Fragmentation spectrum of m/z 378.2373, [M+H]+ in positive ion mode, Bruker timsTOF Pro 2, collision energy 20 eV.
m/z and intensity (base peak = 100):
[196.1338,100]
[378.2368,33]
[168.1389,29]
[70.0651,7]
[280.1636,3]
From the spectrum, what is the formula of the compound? C18H30F3N3O2
Which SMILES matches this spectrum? CC(C)(C)CC(=O)N1CCCC1C(=O)N1CCCN(CC(F)(F)F)CC1
